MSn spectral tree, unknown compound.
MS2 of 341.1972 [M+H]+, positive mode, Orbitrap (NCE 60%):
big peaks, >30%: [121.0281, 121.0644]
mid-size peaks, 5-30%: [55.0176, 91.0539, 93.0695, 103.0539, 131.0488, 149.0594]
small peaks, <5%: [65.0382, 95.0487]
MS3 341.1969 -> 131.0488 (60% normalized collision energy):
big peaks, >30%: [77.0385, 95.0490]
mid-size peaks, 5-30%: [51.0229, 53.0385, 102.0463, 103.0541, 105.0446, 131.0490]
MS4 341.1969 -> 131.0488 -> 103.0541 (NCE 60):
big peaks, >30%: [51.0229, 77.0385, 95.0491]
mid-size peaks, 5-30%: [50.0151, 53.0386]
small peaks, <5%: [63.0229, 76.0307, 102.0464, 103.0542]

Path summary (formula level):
C19H25N4O2+ -(C10H18N4O)-> C9H7O+ -(CO)-> C8H7+
Formula: C19H24N4O2
Name: 4-(5-CYCLOPROPYL-4H-1,2,4-TRIAZOL-3-YL)-1-(2-ETHOXYBENZOYL)PIPERIDINE
Smiles: CCOc1ccccc1C(=O)N1CCC(c2nc(C3CC3)n[nH]2)CC1
